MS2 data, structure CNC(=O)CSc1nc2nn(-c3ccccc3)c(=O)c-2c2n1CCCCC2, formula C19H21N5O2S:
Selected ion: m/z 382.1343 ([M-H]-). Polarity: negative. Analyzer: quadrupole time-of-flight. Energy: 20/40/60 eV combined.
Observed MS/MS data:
strong (>30%): 279.126 [C16H15N4O-] 308.152 382.134 [C19H20N5O2S-]
medium (5-30%): 224.069 241.019 [C11H5N4OS-] 251.094 [C14H11N4O-] 295.121 325.114 [C17H17N4OS-]
